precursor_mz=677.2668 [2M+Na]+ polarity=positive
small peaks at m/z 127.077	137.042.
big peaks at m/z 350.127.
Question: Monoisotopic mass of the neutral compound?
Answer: 327.1383
Question: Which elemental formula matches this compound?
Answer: C18H18FN3O2
Question: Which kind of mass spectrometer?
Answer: Bruker timsTOF Pro 2
Question: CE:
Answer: 60 eV
Question: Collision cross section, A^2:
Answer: 255.4
